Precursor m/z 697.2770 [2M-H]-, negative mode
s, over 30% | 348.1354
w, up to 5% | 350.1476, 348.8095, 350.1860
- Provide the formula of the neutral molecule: C20H19N3O3
- Which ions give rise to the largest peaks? 348.1354 C20H18N3O3-
- What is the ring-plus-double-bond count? 13
- Which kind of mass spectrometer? Bruker timsTOF Pro 2
- CE: 40 eV
- CCS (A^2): 250.6
